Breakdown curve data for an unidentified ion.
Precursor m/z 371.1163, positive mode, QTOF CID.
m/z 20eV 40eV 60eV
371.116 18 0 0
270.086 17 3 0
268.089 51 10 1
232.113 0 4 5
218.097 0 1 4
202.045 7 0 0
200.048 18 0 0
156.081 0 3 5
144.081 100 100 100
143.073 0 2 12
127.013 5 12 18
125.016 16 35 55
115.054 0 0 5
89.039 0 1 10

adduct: [M+H]+
fragments: 200.048 C9H11ClNO2+; 144.081 C10H10N+; 143.073 C10H9N+; 125.016 C7H6Cl+
formula: C20H19ClN2O3
smiles: Cc1cccc2[nH]cc(CC(=O)N(CC(=O)O)Cc3ccc(Cl)cc3)c12
name: 2-{N-[(4-chlorophenyl)methyl]-2-(4-methyl-1H-indol-3-yl)acetamido}acetic acid
